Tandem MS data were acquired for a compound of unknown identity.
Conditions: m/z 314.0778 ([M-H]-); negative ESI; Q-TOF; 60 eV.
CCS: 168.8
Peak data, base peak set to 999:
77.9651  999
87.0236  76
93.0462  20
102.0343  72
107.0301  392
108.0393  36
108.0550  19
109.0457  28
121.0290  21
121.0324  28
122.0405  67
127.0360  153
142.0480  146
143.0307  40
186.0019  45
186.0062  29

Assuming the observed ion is [M-H]-, M is 314.0778 + 1.0073 = 315.0851 Da.
Searched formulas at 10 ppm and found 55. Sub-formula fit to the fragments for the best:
C13H15F2N3O2S -0.7 ppm, 100%
C14H19FNO2PS -2.3 ppm, 99%
C9H22N3O3PS2 +3.4 ppm, 91%
Peak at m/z 108.0550: consistent with C5H6N3- from C13H15F2N3O2S, impossible for C14H19FNO2PS.
Chosen: C13H15F2N3O2S. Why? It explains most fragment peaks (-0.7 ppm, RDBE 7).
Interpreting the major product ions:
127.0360 C7H5F2-, loss of C6H9N3O2S
107.0301 C7H4F-, loss of C6H10FN3O2S
87.0236 C7H3-, loss of C6H11F2N3O2S
77.9651 NO2S-, loss of C13H14F2N2
These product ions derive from Cc1cc(F)c(S(=O)(=O)NCc2cnn(C)c2C)cc1F, molecular formula C13H15F2N3O2S.
